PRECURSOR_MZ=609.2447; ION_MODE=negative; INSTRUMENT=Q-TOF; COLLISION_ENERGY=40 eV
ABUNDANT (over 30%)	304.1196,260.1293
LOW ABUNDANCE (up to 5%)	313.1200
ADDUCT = [2M-H]-
FORMULA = C16H19NO5
RDBE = 8
SMILES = O=C(O)C1CCCN(C(=O)c2ccc3c(c2)OCCCO3)C1
